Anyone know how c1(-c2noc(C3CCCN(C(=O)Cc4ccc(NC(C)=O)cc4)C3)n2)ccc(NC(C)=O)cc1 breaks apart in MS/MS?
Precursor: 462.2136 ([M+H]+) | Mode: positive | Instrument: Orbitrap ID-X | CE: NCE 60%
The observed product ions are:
strong (>30%): 112.075 [C6H10NO+] 84.080 [C5H10N+] 106.065 [C7H8N+]
medium (5-30%): 69.069 [C5H9+] 176.070 [C10H10NO2+] 56.049 [C3H6N+] 148.075 [C9H10NO+]
weak (<5%): 134.060 [C8H8NO+]
